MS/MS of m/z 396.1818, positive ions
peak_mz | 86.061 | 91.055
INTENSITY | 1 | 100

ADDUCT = [M+H]+
CANDIDATE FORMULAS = C18H26ClF4N3 (-1.6 ppm), C23H25NO5 (+3.2 ppm), C13H27ClFN9S (-9.5 ppm); 89 CHNOPSFCl formulas within 10 ppm
FORMULA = C23H25NO5
FRAGMENTS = 91.055 C7H7+
DIAGNOSTIC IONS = 91.055 = benzyl/tropylium
SMILES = O=C(O)CC1CN(C(=O)C2CC2c2ccc(OCc3ccccc3)cc2)CCO1
INSTRUMENT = Bruker timsTOF Pro 2
COLLISION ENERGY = 60 eV
CCS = 287.8
